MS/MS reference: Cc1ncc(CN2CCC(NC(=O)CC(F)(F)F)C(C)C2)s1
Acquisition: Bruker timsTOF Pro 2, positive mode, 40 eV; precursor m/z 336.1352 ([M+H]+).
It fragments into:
Mass & Abundance & Ion \\
112.0220 & 1.000 & C5H6NS+ \\
98.0968 & 0.020 & C6H12N+ \\
70.9956 & 0.066 &  \\
